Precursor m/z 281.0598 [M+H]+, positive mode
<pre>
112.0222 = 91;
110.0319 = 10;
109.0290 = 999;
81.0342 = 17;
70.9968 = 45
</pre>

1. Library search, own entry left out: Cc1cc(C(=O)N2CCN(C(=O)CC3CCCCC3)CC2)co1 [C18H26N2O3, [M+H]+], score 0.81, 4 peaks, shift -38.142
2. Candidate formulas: C12H12N2O4S (+2.7 ppm), C15H9ClN4 (+3.4 ppm), C11H15Cl2FN2O (-7.2 ppm), C14H10F2O4 (-7.8 ppm); 50 CHNOPSFCl formulas within 10 ppm
3. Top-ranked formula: C12H12N2O4S
4. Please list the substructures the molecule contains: carboxylic acid; amide; furan; thiazole
5. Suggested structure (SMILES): Cc1ccc(C(=O)NC(C)c2ncc(C(=O)O)s2)o1
6. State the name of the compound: 2-{1-[(5-methylfuran-2-yl)formamido]ethyl}-1,3-thiazole-5-carboxylic acid
7. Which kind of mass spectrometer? Bruker timsTOF Pro 2
8. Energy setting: 60 eV
9. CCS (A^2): 162.2
